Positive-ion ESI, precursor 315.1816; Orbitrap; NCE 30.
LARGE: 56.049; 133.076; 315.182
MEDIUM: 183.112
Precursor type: [M+H]+. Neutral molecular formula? C17H22N4O2. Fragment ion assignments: 183.112 C9H15N2O2+, 133.076 C8H9N2+, 56.049 C3H6N+. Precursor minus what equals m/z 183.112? C8H8N2. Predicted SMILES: Cc1nc2ccccc2n1C1CN(C(=O)NCC2CCCO2)C1.
